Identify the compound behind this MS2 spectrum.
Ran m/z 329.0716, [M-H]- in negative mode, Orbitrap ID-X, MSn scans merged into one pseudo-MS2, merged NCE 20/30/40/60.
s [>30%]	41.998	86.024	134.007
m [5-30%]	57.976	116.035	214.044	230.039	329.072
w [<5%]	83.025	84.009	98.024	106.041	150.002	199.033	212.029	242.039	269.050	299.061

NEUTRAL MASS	330.0787
PRECURSOR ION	C15H13N4O3S-
FRAGMENTS	269.050 C13H9N4OS-; 214.044 C11H8N3S-; 134.007 C7H4NS-; 116.035 C4H6NO3-; 86.024 C3H4NO2-; 41.998 CNO-
DIAGNOSTIC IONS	41.998 = cyanate
FORMULA	C15H14N4O3S
RDBE	11
GROUPS	amide, alcohol, benzene ring, thiazole
SMILES	O=C(NC(CO)CO)c1nccnc1-c1nc2ccccc2s1
